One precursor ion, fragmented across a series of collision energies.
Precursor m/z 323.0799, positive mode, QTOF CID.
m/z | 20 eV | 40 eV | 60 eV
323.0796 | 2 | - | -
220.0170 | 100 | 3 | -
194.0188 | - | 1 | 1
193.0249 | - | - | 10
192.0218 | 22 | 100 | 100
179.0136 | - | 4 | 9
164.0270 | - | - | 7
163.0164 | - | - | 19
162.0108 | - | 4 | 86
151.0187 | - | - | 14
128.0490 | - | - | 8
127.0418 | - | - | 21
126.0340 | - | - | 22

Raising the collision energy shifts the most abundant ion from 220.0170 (C11H7ClNO2+) to 192.0218 (C10H7ClNO+).
1. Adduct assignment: [M+H]+
2. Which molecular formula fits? C15H15ClN2O4
3. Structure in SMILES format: CCC(NC(=O)COc1ccc(Cl)c2cccnc12)C(=O)O
